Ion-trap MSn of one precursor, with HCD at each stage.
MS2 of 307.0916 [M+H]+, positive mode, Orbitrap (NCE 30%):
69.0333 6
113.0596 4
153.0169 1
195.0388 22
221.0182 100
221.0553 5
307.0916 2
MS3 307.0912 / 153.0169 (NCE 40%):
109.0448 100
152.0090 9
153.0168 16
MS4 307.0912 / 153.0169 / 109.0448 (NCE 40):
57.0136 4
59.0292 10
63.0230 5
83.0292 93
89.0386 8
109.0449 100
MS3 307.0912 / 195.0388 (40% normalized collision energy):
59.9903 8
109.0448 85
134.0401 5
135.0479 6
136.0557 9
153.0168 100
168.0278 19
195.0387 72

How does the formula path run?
C15H16FN2O2S+, minus C6H8O2 gives C9H8FN2S+
Formula	C15H15FN2O2S
Smiles	CC1OCCC1C(=O)Nc1ncc(-c2ccc(F)cc2)s1
